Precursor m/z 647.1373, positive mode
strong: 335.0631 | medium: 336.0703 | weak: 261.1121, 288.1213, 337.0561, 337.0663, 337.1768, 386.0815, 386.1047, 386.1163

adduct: [2M+Na]+
formula: C14H14F2N2O2S
instrument: Bruker timsTOF Pro 2
collision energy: 40 eV
ccs: 242.1
